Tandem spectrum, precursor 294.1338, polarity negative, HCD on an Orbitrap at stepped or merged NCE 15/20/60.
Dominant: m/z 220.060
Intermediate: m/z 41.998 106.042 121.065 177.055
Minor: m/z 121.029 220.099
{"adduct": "[M-H]-", "precursor_ion": "C15H20NO5-", "fragments": "220.060 C11H10NO4-, 177.055 C10H9O3-, 121.065 C8H9O-, 106.042 C7H6O-, 41.998 CNO-", "formula": "C15H21NO5", "groups": "carboxylic acid, methoxy, carbamate, benzene ring", "name": "Boc-3-Methoxy-L-Phenylalanine", "smiles": "COc1cccc(CC(NC(=O)OC(C)(C)C)C(=O)O)c1"}
